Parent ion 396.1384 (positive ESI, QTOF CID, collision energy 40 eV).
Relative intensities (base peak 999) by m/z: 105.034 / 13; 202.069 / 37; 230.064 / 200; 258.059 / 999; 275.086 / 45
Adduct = [M+H]+
Neutral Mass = 395.1304
Precursor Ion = C21H22N3O3S+
Formula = C21H21N3O3S
Rdbe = 13
Groups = amide; phenol; benzene ring; thiazole
Smiles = c1(C(C)(CC)NC(=O)c2ccccc2)nc(-c2ccc(O)c(C(N)=O)c2)cs1
